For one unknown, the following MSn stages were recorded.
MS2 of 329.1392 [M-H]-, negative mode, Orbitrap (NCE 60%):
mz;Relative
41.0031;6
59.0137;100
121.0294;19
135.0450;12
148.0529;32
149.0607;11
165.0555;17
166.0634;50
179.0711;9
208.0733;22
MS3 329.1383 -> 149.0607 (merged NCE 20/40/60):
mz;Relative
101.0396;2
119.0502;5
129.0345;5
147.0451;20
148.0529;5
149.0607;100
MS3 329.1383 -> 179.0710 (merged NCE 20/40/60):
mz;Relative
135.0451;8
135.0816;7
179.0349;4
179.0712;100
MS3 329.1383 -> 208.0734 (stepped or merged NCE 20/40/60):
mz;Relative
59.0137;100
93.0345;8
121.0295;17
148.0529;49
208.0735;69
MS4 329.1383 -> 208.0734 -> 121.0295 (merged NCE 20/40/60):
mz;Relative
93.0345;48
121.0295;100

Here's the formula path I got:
C19H21O5- -(C10H12O3)-> C9H9O2-
C19H21O5- -(C9H10O2)-> C10H11O3-
C19H21O5- -(C8H9O)-> C11H12O4- -(C4H7O2)-> C7H5O2-
Identify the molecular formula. C19H22O5. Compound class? Phenols / Methoxyphenols. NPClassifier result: Shikimates and Phenylpropanoids > Diarylheptanoids > Linear diarylheptanoids. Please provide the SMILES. COc1cc(CCCOC(=O)CCc2ccc(O)cc2)ccc1O. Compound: 3-(4-hydroxy-3-methoxyphenyl)propyl 3-(4-hydroxyphenyl)propanoate.
